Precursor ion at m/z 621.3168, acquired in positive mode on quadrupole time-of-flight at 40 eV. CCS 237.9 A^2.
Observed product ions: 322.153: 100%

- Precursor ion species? [2M+Na]+
- Monoisotopic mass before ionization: 299.1634
- MolecularFormula: C17H21N3O2
- Double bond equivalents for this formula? 9
